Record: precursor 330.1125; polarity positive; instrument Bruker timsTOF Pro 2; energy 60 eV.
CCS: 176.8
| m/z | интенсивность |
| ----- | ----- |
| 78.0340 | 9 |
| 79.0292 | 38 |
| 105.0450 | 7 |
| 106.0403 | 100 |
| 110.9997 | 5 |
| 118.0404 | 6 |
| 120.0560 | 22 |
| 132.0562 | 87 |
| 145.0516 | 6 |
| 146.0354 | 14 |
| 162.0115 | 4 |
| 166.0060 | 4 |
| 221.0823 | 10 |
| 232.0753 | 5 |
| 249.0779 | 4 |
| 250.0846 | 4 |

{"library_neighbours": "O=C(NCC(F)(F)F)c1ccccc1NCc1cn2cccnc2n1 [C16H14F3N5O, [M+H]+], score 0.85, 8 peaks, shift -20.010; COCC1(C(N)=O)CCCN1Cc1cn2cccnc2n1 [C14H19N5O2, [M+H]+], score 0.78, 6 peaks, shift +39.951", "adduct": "[M+H]+", "neutral_mass": "329.1043", "formula": "C16H16ClN5O", "rdbe": "11", "smiles": "CCNC(=O)c1cc(Cl)ccc1NCc1cn2cccnc2n1"}
